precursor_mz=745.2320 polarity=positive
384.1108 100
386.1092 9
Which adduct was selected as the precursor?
[2M+Na]+
From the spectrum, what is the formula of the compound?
C16H19N5O3S
State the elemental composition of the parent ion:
C32H38N10NaO6S2+
Instrument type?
Bruker timsTOF Pro 2
Collision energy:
40 eV
CCS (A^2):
254.4
